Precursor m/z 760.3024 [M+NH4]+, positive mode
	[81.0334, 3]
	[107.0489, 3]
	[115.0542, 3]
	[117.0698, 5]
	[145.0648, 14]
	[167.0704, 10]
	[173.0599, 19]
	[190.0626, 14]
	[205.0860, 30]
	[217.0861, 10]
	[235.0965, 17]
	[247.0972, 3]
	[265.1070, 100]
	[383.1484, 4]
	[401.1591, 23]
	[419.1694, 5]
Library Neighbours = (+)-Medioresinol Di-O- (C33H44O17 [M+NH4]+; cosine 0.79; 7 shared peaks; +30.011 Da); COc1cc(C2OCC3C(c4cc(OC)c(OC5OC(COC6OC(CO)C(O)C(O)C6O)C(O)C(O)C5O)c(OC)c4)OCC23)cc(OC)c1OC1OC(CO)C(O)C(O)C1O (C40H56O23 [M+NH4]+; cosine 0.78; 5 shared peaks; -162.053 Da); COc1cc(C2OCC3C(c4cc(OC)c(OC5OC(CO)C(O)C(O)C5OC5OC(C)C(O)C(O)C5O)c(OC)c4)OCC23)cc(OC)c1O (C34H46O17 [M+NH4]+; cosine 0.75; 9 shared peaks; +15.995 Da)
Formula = C34H46O18
Class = Lignan glycosides
Np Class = Shikimates and Phenylpropanoids > Lignans
Smiles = COc1cc(C2OCC3C(c4cc(OC)c(OC5OC(CO)C(O)C(O)C5O)c(OC)c4)OCC23)cc(OC)c1OC1OC(CO)C(O)C(O)C1O
Name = Liriodendrin
Reported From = Eleutherococcus senticosus, Viscum album, Kalopanax septemlobus, Sargentodoxa cuneata, among others
Instrument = Orbitrap ID-X
Collision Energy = NCE 15/20/60 merged
